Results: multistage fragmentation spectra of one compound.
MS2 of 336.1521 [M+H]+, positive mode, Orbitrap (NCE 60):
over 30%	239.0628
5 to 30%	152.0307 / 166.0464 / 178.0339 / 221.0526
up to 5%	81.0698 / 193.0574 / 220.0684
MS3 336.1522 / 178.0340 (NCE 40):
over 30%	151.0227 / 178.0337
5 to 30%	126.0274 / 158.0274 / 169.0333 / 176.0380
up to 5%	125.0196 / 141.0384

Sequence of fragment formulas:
C17H20F2N3O2+, minus C8H16NO2 gives C9H4F2N2+
What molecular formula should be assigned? C17H19F2N3O2
Enter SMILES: Cc1cc(C(=O)NCC2CCCOC2)nn1-c1ccc(F)cc1F
